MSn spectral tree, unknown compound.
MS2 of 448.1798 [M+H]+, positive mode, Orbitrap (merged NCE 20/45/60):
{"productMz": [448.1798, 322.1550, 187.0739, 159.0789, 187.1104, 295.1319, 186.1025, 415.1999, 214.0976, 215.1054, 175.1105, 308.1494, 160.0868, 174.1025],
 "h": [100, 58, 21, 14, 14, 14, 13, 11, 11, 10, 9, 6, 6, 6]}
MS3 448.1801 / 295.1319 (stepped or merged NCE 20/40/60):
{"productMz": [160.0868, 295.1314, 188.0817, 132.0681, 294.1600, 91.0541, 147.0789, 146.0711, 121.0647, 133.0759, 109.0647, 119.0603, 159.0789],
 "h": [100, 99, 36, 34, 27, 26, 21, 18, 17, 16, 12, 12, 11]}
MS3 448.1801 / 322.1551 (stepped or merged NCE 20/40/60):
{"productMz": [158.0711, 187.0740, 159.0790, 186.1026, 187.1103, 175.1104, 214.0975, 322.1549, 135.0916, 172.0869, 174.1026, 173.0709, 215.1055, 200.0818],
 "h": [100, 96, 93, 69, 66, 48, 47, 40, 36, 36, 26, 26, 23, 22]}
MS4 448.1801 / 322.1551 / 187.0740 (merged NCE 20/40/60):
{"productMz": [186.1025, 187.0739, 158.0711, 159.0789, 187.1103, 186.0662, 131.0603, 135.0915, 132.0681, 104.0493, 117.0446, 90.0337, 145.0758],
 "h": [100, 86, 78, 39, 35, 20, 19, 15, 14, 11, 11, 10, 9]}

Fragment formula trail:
C24H26N5O2S+, minus C7H9N2S gives C17H17N3O2+
C24H26N5O2S+, minus C5H6N2S gives C19H20N3O2+, minus C9H11O gives C10H9N3O+
FORMULA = C24H25N5O2S
SMILES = O=C(COc1cccc(C)c1)Nc1ccc2c(c1)nc(CSc1nccc(C)n1)n2CC
